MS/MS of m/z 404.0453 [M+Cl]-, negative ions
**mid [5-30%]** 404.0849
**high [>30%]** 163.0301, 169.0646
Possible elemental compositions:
C16H14F3N3O2S (0.0 ppm), C9H22F2N3O4PS2 (+0.4 ppm), C14H11N9O2S (+0.7 ppm), C17H18F2NO2PS (-1.3 ppm), C14H19F3NO3PS (-4.4 ppm); 72 CHNOPSFCl formulas within 5 ppm
So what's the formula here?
C16H14F3N3O2S
2D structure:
CCCNC(=O)CSc1nc(-c2ccco2)cc(C(F)(F)F)c1C#N
Instrument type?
Orbitrap ID-X
CE:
stepped or merged NCE 15/20/60
